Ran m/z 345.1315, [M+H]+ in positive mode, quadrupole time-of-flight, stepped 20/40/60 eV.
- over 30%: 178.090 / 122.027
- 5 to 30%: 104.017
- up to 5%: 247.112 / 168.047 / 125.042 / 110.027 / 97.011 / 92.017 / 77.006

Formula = C15H24N2O3S2
Smiles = CC(Cc1cccs1)NC(=O)N1CCC(C)(C)S(=O)(=O)CC1
